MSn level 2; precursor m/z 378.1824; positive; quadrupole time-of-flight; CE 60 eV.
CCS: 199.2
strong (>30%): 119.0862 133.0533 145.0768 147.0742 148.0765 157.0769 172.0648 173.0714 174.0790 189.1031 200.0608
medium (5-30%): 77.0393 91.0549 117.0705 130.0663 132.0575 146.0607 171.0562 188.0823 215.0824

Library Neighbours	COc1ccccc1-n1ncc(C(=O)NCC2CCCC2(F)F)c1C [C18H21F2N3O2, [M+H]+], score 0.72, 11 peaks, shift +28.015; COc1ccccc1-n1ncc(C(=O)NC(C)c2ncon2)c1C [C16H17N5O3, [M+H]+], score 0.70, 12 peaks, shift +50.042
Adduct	[M+H]+
Formula	C22H23N3O3
Fragments	174.0790 C10H10N2O+; 148.0765 C9H10NO+; 145.0768 C9H9N2+
Groups	amide; methoxy; benzene ring; pyrazole
Smiles	COc1ccccc1-n1ncc(C(=O)NC2CCOc3c(C)cccc32)c1C
Name	1-(2-methoxyphenyl)-5-methyl-N-[(4S)-8-methyl-3,4-dihydro-2H-1-benzopyran-4-yl]-1H-pyrazole-4-carboxamide
